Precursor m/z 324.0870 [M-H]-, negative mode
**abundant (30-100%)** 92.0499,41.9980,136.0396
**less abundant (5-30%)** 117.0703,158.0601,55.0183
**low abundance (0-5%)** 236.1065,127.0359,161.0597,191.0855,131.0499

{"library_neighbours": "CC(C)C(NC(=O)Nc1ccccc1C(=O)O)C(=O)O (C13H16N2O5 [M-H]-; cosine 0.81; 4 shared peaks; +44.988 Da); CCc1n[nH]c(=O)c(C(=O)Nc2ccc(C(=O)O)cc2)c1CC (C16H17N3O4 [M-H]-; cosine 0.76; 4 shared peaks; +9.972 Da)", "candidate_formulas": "C10H19N3O7S (-0.3 ppm), C7H19F3N5O2PS (-2.0 ppm), C18H15NO5 (-2.3 ppm), C11H20FN3O3S2 (+3.9 ppm), C8H16ClF4N5O2 (+4.3 ppm); 32 CHNOPSFCl formulas within 5 ppm", "formula": "C18H15NO5", "smiles": "c1cccc2c1CC(C)(C(=O)Nc1ccccc1C(=O)O)OC2=O", "instrument": "Orbitrap ID-X", "collision_energy": "60% (normalized)"}
